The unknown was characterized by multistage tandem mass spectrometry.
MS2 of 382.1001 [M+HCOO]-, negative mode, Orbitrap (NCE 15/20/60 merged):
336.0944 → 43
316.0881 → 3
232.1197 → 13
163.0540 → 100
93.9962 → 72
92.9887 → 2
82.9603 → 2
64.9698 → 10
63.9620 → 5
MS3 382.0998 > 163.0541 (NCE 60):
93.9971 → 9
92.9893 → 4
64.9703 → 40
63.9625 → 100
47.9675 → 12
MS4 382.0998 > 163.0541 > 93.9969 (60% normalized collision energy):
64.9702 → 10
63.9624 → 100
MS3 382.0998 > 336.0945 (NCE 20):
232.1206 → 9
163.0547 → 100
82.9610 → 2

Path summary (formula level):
C12H18F2N5O5S- -(C7H7F2N3O3)-> C5H11N2O2S- -(C4H7N)-> CH4NO2S-
C12H18F2N5O5S- -(CH2O2)-> C11H16F2N5O3S-
FORMULA: C11H17F2N5O3S
SMILES: CNS(=O)(=O)C1CCN(C(=O)Nc2cnn(C)c2C(F)F)C1
